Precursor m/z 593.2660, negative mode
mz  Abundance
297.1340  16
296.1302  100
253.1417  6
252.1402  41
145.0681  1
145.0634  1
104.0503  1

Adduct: [2M-H]-
Formula: C18H19NO3
Smiles: c1c(C)cccc1CCC(=O)NCc1cccc(C(=O)O)c1
Instrument: Bruker timsTOF Pro 2
Collision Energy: 20/40/60 eV combined
Ccs: 241.0
